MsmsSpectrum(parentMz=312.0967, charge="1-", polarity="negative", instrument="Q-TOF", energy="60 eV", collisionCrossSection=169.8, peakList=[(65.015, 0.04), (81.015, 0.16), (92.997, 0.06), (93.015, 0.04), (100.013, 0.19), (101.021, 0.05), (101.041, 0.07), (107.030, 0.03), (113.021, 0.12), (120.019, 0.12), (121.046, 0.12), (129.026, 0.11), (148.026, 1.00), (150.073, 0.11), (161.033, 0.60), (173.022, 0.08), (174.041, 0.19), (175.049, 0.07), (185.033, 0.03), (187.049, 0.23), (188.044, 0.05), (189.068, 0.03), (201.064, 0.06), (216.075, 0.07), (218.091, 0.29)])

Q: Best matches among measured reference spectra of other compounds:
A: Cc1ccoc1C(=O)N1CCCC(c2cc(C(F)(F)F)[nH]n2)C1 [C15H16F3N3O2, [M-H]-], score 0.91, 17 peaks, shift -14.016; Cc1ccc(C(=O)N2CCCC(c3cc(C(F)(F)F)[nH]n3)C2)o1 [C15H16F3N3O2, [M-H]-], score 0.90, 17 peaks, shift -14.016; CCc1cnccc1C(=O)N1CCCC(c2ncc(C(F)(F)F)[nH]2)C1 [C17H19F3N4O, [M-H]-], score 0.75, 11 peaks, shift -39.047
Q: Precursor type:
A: [M-H]-
Q: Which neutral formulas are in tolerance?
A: C14H14F3N3O2 (+0.5 ppm), C9H17F6N3S (-2.4 ppm), C7H11F4N9O (+5.5 ppm); 47 CHNOPSFCl formulas within 10 ppm
Q: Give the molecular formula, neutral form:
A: C14H14F3N3O2
Q: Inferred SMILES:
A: O=C(c1ccco1)N1CCCC(c2cc(C(F)(F)F)[nH]n2)C1
